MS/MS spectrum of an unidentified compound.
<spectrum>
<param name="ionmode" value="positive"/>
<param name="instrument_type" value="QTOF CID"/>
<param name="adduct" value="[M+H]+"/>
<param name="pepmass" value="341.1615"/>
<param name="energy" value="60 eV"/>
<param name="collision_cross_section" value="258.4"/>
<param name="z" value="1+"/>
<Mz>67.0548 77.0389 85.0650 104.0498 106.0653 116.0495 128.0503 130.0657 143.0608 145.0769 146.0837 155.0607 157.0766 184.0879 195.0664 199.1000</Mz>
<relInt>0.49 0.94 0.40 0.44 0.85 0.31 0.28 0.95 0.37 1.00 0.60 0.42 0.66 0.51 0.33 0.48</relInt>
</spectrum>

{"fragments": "157.0766 C10H9N2+; 106.0653 C7H8N+; 77.0389 C6H5+", "formula": "C18H20N4O3", "groups": "amide; nitrile; benzene ring; pyrazole", "smiles": "C1(COCC(=O)Nc2c(C)c(C#N)nn2-c2ccccc2)CCCO1"}
